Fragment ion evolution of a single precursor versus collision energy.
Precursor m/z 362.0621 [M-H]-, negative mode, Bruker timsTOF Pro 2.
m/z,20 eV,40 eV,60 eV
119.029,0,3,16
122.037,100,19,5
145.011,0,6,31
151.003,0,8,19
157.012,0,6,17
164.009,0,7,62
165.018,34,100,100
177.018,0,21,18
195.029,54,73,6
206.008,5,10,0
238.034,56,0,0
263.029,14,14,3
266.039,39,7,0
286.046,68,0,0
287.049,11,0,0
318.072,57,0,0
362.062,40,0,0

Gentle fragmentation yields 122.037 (C5H4N3O-) as the main ion, while stronger fragmentation makes 165.018 (C9H6FS-) the main ion.
FRAGMENTS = 318.072 C15H13FN3O2S-, 286.046 C14H9FN3OS-, 266.039 C14H8N3OS-, 238.034 C11H9FNO2S-, 195.029 C10H8FOS-, 177.018 C10H6FS-, 165.018 C9H6FS-, 157.012 C10H5S-
FORMULA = C16H14FN3O4S
SMILES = COCc1c(C(=O)Nc2ccn(CC(=O)O)n2)sc2cccc(F)c12
